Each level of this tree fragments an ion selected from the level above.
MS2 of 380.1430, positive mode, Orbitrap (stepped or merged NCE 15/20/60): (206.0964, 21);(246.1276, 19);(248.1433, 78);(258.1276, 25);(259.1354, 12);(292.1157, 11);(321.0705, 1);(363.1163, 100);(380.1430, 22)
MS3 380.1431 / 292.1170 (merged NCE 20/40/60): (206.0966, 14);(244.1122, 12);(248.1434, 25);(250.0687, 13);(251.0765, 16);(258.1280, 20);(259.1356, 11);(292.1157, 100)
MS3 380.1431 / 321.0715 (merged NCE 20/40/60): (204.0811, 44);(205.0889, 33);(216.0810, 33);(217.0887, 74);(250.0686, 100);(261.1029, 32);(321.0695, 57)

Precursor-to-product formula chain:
C21H22N3O2S+, minus C2H4N2O2 gives C19H18NS+
C21H22N3O2S+, minus C3H9N gives C18H13N2O2S+
adduct: [M+H]+
formula: C21H21N3O2S
smiles: NC1CCCN(c2c(C=C3SC(=O)NC3=O)cccc2-c2ccccc2)C1
